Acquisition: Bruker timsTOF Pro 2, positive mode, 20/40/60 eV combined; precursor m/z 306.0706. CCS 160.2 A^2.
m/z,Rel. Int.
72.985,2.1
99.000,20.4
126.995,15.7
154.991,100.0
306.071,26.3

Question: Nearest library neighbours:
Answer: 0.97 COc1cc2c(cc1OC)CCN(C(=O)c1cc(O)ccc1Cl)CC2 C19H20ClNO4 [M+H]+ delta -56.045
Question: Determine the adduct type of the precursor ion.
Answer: [M+H]+
Question: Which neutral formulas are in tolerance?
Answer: C13H14ClF2NO3 (+1.0 ppm), C17H11N3OS (+3.4 ppm), C9H21ClNO4PS (+5.2 ppm), C9H10ClF2N7O (+9.8 ppm); 57 CHNOPSFCl formulas within 10 ppm
Question: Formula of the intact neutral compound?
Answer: C13H14ClF2NO3
Question: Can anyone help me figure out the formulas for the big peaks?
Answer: 99.000 C5H4Cl+
Question: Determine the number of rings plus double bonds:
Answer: 6
Question: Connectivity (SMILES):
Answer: O=C(c1cc(O)ccc1Cl)N1CCC(F)(F)C(CO)C1
Question: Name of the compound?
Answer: 4-chloro-3-[4,4-difluoro-3-(hydroxymethyl)piperidine-1-carbonyl]phenol
